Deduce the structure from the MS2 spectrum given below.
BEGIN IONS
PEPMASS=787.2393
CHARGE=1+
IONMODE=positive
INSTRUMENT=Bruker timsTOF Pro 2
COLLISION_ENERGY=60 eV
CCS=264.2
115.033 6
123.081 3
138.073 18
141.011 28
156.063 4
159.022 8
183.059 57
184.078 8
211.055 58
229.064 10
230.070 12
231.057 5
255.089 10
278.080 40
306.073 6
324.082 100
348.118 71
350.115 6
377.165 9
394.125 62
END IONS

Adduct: [2M+H]+
Formula: C18H20FN3O4S
Smiles: s1cc(CC(=O)NC(Cc2ccc(F)cc2)C(=O)O)nc1NC(=O)C(C)C
